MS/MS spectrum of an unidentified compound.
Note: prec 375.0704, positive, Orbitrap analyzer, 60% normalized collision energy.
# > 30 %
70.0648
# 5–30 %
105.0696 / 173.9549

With [M+H]+ as the ion type, we get M = 375.0704 - 1.0073 = 374.0631.
Elemental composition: C18H19BrN2O2, +0.4 ppm, RDBE 10.
Explaining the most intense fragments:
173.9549 C5H5BrNO+, loss of C13H15NO
105.0696 C8H9+, loss of C10H11BrN2O2
70.0648 C4H8N+, loss of C14H12BrNO2; pyrrolinium (proline/pyrrolidine immonium)
Conclusion: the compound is Cc1cccc(CC(=O)N2CCC(Oc3ncccc3Br)C2)c1, formula C18H19BrN2O2.
